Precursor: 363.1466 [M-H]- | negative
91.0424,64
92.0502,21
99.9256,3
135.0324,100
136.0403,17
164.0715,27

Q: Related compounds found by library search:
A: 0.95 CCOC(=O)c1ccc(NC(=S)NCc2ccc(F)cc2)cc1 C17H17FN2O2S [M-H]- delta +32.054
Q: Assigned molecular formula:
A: C20H20N4O3
Q: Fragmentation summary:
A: 164.0715 C9H10NO2-, 136.0403 C7H6NO2-, 135.0324 C7H5NO2-, 92.0502 C6H6N-, 91.0424 C6H5N-
Q: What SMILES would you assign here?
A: C(=O)(OCC)c1ccc(NC(=O)NCc2ccc(-n3cccn3)cc2)cc1
Q: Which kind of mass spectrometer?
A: Orbitrap ID-X
Q: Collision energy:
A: NCE 60%
